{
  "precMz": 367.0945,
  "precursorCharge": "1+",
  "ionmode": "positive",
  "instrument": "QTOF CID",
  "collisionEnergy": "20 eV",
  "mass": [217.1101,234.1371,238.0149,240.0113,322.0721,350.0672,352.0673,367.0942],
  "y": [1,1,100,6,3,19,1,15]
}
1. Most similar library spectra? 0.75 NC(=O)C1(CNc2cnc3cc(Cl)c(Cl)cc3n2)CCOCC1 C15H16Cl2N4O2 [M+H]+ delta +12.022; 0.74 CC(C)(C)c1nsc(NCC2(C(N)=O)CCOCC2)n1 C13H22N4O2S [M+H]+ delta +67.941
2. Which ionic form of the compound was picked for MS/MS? [M+H]+
3. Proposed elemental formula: C14H17F3N2O4S
4. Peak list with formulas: 350.0672 C14H15F3NO4S+, 238.0149 C8H7F3NO2S+
5. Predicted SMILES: NC(=O)C1(CNc2ccccc2S(=O)(=O)C(F)(F)F)CCOCC1
